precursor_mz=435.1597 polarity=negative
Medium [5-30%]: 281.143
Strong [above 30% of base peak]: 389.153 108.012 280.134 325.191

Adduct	[M+HCOO]-
Candidate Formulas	C11H28FN6O4PS (+0.1 ppm), C20H26N2O4S (+0.4 ppm), C12H26Cl2F2N8 (-2.7 ppm); 116 CHNOPSFCl formulas within 10 ppm
Formula	C20H26N2O4S
Precursor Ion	C21H27N2O6S-
Fragments	389.153 C20H25N2O4S-; 280.134 C18H18NO2-; 108.012 C2H6NO2S-
Smiles	Cc1oc(S(=O)(=O)N(C)C)cc1C(=O)NC1CCc2ccc(C(C)C)cc21
Instrument	Bruker timsTOF Pro 2
Collision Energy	20/40/60 eV combined
Ccs	206.8
